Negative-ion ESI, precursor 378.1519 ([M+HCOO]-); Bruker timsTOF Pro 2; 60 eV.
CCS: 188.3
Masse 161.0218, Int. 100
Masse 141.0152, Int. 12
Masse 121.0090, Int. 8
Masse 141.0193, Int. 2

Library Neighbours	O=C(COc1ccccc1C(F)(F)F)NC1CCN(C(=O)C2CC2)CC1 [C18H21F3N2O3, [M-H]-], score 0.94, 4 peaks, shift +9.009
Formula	C16H22F3NO3
Precursor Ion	C17H23F3NO5-
Smiles	CC(C)(C)CC(=O)NCC(O)COc1ccc(C(F)(F)F)cc1
